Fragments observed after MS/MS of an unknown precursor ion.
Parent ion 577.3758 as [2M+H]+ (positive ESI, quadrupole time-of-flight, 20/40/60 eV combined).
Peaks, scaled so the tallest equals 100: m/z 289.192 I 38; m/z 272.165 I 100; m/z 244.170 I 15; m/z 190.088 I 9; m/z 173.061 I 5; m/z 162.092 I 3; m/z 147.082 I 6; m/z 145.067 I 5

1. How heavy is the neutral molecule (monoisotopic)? 288.1838
2. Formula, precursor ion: C34H49N4O4+
3. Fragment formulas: 289.192 C17H25N2O2+, 272.165 C17H22NO2+, 244.170 C16H22NO+
4. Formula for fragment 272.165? C17H22NO2+
5. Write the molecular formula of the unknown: C17H24N2O2
6. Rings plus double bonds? 7
7. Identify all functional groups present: amide; methoxy; primary amine; benzene ring
8. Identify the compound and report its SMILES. COc1cccc2c1CCC2(N)C(=O)NC1CC(C)(C)C1
